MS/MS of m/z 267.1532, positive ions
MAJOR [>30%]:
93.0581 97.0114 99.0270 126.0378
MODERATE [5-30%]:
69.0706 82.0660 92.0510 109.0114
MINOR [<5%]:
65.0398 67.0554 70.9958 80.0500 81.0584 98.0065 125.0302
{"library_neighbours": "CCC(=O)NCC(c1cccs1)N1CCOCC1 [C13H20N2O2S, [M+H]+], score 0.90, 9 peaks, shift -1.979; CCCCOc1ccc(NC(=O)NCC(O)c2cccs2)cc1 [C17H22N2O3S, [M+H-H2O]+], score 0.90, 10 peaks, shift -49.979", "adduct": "[M+H]+", "candidate_formulas": "C14H22N2OS (+2.4 ppm), C12H27O2PS (-3.8 ppm), C12H24FO3P (+4.6 ppm), C15H23O2P (+8.9 ppm); 14 CHNOPSFCl formulas within 10 ppm", "formula": "C14H22N2OS", "precursor_ion": "C14H23N2OS+", "groups": "amide, tertiary amine, thiophene", "smiles": "CN(C)C(CNC(=O)C1CCCC1)c1ccsc1", "instrument": "Bruker timsTOF Pro 2", "collision_energy": "60 eV", "ccs": "164.5"}
